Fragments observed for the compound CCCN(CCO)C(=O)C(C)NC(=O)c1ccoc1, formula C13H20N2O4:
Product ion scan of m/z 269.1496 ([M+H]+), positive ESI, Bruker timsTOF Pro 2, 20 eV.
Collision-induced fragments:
30-100%: 95.014 [C5H3O2+], 104.108 [C5H14NO+], 138.056 [C7H8NO2+], 251.140 [C13H19N2O3+] | 5-30%: 86.097 [C5H12N+], 114.092 [C6H12NO+], 166.051 [C8H8NO3+] | 0-5%: 269.149 [C13H21N2O4+]
CCS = 160.0
